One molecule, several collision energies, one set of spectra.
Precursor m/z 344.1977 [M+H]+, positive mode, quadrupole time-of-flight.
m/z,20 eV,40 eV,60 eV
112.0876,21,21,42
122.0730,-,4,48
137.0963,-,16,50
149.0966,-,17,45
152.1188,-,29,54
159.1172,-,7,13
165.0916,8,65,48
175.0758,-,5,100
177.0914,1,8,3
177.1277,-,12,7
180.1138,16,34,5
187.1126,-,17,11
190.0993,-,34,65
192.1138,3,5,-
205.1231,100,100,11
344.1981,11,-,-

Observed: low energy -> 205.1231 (C13H17O2+) base peak; high energy -> 175.0758 (C11H11O2+) base peak.
Q: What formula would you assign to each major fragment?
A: 205.1231 C13H17O2+, 190.0993 C10H12N3O+, 187.1126 C13H15O+, 180.1138 C9H14N3O+, 177.1277 C12H17O+, 175.0758 C11H11O2+, 165.0916 C10H13O2+, 159.1172 C12H15+
Q: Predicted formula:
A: C19H25N3O3
Q: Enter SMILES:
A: Cc1c(C)c2c(c(C)c1O)CCC(C)(C(=O)N(C)c1ccn(C)n1)O2
